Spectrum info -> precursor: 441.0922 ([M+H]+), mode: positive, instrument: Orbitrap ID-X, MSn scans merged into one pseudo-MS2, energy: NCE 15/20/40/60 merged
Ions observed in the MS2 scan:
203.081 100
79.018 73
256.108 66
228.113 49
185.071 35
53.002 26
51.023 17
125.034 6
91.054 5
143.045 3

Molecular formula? C21H21BrN4O2
Tentative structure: c1cccc(Cc2cc(C(=O)N(C)CC(=O)Nc3ccc(Br)cc3C)n[nH]2)c1
